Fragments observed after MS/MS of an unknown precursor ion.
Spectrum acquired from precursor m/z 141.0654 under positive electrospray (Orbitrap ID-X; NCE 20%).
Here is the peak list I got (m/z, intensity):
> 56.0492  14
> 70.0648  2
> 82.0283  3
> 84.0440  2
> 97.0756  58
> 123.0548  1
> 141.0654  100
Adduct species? [M+H]+. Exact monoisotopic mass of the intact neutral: 140.0586. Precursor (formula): C6H9N2O2+. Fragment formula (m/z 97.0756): C5H9N2+. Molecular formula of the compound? C6H8N2O2. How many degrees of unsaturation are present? 4. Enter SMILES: Cc1nn(C)cc1C(=O)O.
